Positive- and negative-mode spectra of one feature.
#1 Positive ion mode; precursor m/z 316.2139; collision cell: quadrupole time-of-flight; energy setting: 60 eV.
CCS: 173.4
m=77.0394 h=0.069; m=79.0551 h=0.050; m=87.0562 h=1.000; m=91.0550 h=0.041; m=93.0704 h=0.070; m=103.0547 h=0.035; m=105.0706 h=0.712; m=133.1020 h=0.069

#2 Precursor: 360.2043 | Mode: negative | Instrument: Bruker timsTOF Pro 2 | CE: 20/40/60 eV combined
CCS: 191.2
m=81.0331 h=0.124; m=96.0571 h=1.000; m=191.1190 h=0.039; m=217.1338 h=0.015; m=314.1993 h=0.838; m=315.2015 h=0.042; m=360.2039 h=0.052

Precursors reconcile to 315.2066 from 316.2139 as [M+H]+; 315.2061 from 360.2043 as [M+HCOO]-.
{"formula": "C17H25N5O", "fragments": "from the [M+HCOO]- precursor, 314.1993 C17H24N5O-, 191.1190 C11H15N2O-, 96.0571 C4H6N3-", "smiles": "CCc1nncn1CCNC(=O)NC(C)(C)c1cccc(C)c1"}
